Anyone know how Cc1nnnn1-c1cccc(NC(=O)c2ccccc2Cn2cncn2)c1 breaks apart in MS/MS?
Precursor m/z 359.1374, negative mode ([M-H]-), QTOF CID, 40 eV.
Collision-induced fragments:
[
68.0262 100
131.0607 35
172.0510 9
232.0887 9
234.1040 79
246.0810 11
247.0743 10
262.0997 30
]
